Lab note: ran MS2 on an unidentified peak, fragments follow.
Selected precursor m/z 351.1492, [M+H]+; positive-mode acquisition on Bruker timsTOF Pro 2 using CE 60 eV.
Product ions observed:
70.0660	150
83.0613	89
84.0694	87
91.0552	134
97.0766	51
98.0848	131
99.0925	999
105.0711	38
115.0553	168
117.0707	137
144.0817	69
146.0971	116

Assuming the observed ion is [M+H]+, M is 351.1492 - 1.0073 = 350.1419 Da.
72 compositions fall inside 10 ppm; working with C16H22N4O3S (+1.9 ppm; RDBE 8).
What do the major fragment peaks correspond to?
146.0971 C10H12N+, loss of C6H11N3O3S
117.0707 C9H9+, loss of C7H14N4O3S
115.0553 C9H7+, loss of C7H16N4O3S
99.0925 C5H11N2+, loss of C11H12N2O3S
98.0848 C5H10N2+, loss of C11H13N2O3S
91.0552 C7H7+, loss of C9H16N4O3S; benzyl/tropylium
70.0660 C4H8N+, loss of C12H15N3O3S
Final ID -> Cc1onc(N)c1S(=O)(=O)N1CCN(C)C(Cc2ccccc2)C1 | C16H22N4O3S
